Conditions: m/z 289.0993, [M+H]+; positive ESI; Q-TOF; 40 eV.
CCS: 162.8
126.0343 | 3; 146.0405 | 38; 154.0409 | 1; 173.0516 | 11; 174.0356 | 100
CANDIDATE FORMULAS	C15H13FN2O3 (+3.5 ppm), C8H21N2O5PS (+4.0 ppm), C15H16N2O2S (-4.3 ppm), C10H19F2O5P (-6.2 ppm), C8H10F2N8O2 (+8.8 ppm); 47 CHNOPSFCl formulas within 10 ppm
FORMULA	C15H13FN2O3
PRECURSOR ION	C15H14FN2O3+
FRAGMENTS	174.0356 C10H5FNO+; 173.0516 C10H6FN2+; 146.0405 C9H5FN+; 126.0343 C9H4N+
SMILES	c12ncccc1cc(F)cc2C(=O)NC1(C)CCOC1=O
